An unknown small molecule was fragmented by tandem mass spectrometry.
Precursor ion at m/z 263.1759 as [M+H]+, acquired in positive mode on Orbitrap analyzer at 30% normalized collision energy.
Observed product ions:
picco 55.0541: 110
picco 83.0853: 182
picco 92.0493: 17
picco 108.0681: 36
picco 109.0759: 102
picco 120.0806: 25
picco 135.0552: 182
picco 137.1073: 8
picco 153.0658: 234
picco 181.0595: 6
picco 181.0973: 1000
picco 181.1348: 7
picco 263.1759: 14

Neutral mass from [M+H]+: 263.1759 - 1.0073 = 262.1686 Da.
The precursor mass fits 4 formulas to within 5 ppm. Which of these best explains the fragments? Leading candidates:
C8H22N8S -0.7 ppm, 75%
C15H22N2O2 +1.9 ppm, 99%
C12H23FN2O3 -2.5 ppm, 16%
C13H27O3P -4.4 ppm, 16%
No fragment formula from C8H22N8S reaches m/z 135.0552, yet C15H22N2O2 explains it as C7H7N2O+.
Note: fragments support C15H22N2O2 best. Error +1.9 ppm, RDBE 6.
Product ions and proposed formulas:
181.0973 C9H13N2O2+, loss of C6H10
153.0658 C7H9N2O2+, loss of C8H14
135.0552 C7H7N2O+, loss of C8H16O
109.0759 C6H9N2+, loss of C9H14O2
108.0681 C6H8N2+, loss of C9H15O2
83.0853 C6H11+, loss of C9H12N2O2
55.0541 C4H7+, loss of C11H16N2O2
We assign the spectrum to Ferrostatin-1, formula C15H22N2O2, SMILES CCOC(=O)c1ccc(NC2CCCCC2)c(N)c1.
